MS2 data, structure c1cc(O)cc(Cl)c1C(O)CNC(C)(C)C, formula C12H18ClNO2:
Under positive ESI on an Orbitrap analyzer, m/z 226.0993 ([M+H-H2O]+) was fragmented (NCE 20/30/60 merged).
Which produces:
LOW, below 5%	144.0557,79.0539
MID, 5-30%	107.0489,135.0677,106.0649,226.0999,57.0697,125.0149
HIGH, above 30% of base peak	170.0367,134.0598
